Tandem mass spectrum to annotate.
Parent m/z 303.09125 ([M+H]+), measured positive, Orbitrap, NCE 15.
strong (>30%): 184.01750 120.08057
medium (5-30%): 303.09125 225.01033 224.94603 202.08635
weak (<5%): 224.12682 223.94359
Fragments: 202.08635 C12H12NO2+, 184.01750 C6H6N3O2S+, 120.08057 C8H10N+
Formula: C14H14N4O2S
Smiles: n1ncsc1NC(=O)C1CC(=O)N(c2ccc(C)cc2)C1
